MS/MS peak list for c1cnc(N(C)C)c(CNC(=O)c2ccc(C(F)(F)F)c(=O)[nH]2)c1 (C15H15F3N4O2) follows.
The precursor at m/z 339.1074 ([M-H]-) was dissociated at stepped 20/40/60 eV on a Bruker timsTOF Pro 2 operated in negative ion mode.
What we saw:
Tall, above 30% of base peak	162.0175 [C6H3F3NO-],339.1077 [C15H14F3N4O2-]
Medium, 5-30%	94.0102,94.9944,114.0167,142.0112 [C6H2F2NO-]
Short, below 5%	74.0044,122.0049 [C6HFNO-]
CCS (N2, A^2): 181.4
